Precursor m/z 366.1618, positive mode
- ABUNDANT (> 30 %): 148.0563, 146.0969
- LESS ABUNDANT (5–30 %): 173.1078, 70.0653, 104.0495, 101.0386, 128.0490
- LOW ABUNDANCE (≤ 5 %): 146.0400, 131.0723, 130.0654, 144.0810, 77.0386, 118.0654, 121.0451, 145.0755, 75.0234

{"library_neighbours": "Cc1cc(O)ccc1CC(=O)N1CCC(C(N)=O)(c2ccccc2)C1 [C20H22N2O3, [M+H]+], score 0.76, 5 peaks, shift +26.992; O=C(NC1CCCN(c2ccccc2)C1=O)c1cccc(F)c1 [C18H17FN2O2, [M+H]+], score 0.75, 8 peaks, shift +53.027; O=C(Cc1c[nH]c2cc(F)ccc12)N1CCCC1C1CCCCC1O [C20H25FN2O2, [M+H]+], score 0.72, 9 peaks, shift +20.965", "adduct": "[M+H]+", "formula": "C21H20FN3O2", "diagnostic_ions": "130.0654 = indolylmethyl (quinolinium); 77.0386 = phenyl", "smiles": "O=C(Cc1c[nH]c2ccc(F)cc12)NC1CCCN(c2ccccc2)C1=O", "name": "2-(5-fluoro-1H-indol-3-yl)-N-(2-oxo-1-phenylpiperidin-3-yl)acetamide", "instrument": "Bruker timsTOF Pro 2", "collision_energy": "60 eV", "ccs": "185.0"}
